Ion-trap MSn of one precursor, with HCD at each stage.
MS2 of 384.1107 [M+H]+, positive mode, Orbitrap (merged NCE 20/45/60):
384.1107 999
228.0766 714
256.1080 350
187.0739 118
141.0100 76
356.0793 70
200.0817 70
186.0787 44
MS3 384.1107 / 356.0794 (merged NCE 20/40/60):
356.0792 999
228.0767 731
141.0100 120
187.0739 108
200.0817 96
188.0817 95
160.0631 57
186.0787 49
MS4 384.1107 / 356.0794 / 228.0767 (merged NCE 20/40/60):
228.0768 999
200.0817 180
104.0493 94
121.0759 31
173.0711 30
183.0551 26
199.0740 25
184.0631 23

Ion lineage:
C20H19ClN3O3+, minus C2H4 gives C18H15ClN3O3+, minus C6H5ClO gives C12H10N3O2+
formula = C20H18ClN3O3
smiles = CCOc1ccc(-c2cccc(NC(=O)COc3ccc(Cl)cc3)c2)nn1
